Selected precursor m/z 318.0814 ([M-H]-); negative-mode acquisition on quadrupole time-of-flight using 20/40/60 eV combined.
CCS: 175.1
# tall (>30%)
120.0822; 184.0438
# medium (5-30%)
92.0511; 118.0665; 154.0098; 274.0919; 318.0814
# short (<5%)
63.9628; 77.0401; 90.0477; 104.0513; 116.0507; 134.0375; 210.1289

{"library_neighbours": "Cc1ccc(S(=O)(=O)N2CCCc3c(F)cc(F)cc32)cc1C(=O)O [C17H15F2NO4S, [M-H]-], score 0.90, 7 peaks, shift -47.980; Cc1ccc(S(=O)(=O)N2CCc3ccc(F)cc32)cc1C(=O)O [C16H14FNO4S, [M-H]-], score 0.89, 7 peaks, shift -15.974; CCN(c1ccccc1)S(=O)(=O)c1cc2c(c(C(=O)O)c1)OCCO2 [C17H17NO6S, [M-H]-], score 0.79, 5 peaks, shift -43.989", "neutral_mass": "319.0878", "formula": "C16H17NO4S", "fragments": "274.0919 C15H16NO2S-, 184.0438 C8H10NO2S-, 154.0098 C7H6O2S-, 134.0375 C8H6O2-, 120.0822 C8H10N-, 118.0665 C8H8N-, 92.0511 C6H6N-, 63.9628 O2S-", "smiles": "CCN(c1ccccc1)S(=O)(=O)c1cc(C(=O)O)ccc1C"}
